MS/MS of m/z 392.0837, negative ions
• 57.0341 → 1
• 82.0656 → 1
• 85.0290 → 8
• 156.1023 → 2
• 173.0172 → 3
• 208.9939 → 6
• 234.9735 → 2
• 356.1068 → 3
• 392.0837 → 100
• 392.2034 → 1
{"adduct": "[M-H]-", "formula": "C18H20ClN3O3S", "precursor_ion": "C18H19ClN3O3S-", "smiles": "CC1CN(C(=O)Nc2cccnc2-c2ccc(Cl)s2)CC2(CCOC2)O1", "instrument": "Orbitrap ID-X", "collision_energy": "20% (normalized)"}
